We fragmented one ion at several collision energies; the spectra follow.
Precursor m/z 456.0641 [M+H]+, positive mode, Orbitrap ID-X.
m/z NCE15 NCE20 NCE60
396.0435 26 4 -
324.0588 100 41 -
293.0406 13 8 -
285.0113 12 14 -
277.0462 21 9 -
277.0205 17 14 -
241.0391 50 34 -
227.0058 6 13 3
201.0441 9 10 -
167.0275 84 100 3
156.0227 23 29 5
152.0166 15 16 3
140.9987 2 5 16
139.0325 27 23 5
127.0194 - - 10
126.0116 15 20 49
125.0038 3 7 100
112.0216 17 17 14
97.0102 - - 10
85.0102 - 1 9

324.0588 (C12H14N5O2S2+) is most intense at low collision energy but is overtaken by 125.0038 (C4H3N3S+) at high collision energy.
{"fragments": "396.0435 C14H14N5O5S2+, 324.0588 C12H14N5O2S2+, 293.0406 C12H9N2O7+, 285.0113 C9H9N4O3S2+, 241.0391 C8H9N4O3S+, 227.0058 C7H7N4OS2+, 167.0275 C7H7N2OS+, 156.0227 C5H6N3OS+", "formula": "C16H17N5O7S2", "np_class": "Amino acids and Peptides; β-lactams; Cephalosporins", "smiles": "CON=C(C(=O)NC1C(=O)N2C(C(=O)O)=C(COC(C)=O)CSC12)c1csc(N)n1", "name": "cefotaxime", "reported_from": "Melodinus khasianus, Melodinus cochinchinensis"}
